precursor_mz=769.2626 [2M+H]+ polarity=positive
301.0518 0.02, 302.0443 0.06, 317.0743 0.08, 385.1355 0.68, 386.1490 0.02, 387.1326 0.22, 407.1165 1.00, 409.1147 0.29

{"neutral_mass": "384.1274", "formula": "C18H25ClN2O3S", "groups": "amide; sulfonamide; benzene ring; piperidine; aryl chloride", "smiles": "O=C(Cc1ccccc1Cl)N1CCCC(S(=O)(=O)NC2CCCC2)C1", "instrument": "Bruker timsTOF Pro 2", "collision_energy": "40 eV", "ccs": "259.0"}
